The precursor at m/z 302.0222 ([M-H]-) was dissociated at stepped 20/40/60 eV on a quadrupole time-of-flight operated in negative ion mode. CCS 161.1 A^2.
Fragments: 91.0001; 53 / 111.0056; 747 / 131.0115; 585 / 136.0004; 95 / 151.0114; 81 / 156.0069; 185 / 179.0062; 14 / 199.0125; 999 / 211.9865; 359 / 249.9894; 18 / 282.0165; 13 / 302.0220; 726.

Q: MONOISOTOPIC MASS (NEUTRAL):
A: 303.0289
Q: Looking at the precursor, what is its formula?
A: C11H7F3N3O2S-
Q: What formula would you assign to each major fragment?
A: 156.0069 C7HF3N-, 131.0115 C6H2F3-, 111.0056 C6HF2-
Q: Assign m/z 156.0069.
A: C7HF3N-
Q: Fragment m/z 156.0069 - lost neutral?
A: C4H6N2O2S
Q: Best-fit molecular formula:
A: C11H8F3N3O2S
Q: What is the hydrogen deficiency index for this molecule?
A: 8
Q: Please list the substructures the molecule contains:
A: amide, methoxy, benzene ring, aryl fluoride
Q: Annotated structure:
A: COCc1nsc(NC(=O)c2cc(F)c(F)cc2F)n1
